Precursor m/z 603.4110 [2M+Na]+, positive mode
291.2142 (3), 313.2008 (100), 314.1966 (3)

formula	C16H26N4O
rdbe	6
instrument	Bruker timsTOF Pro 2
collision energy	20 eV
ccs	246.5
